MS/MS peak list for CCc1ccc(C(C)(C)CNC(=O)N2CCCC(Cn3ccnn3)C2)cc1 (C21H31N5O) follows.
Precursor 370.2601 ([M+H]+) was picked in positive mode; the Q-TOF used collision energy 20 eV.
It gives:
167.130	999	C8H15N4+
370.261	642	C21H32N5O+
301.228	378	C19H29N2O+
98.097	179	C6H12N+
193.109	162	C9H13N4O+
210.135	91	C9H16N5O+
139.123	35	C8H15N2+
342.255	32
141.102	23	C7H13N2O+
Collision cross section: 187.3
